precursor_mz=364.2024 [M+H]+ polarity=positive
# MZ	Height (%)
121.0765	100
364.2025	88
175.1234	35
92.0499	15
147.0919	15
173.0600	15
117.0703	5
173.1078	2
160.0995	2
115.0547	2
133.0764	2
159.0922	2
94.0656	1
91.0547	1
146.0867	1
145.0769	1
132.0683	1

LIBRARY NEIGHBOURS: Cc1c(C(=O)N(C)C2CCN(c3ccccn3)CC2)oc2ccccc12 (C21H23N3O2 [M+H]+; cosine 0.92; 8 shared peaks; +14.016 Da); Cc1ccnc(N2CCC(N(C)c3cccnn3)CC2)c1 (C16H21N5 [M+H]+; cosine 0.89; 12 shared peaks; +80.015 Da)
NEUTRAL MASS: 363.1947
FORMULA: C22H25N3O2
PRECURSOR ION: C22H26N3O2+
FRAGMENTS: 175.1234 C11H15N2+, 173.0600 C11H9O2+, 147.0919 C9H11N2+, 121.0765 C7H9N2+, 92.0499 C6H6N+
GROUPS: amide, benzene ring, pyridine, piperidine, furan
SMILES: Cc1ccc(N2CCC(NC(=O)c3cc4cc(C)c(C)cc4o3)CC2)nc1
INSTRUMENT: Bruker timsTOF Pro 2
COLLISION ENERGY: stepped 20/40/60 eV
CCS: 198.2
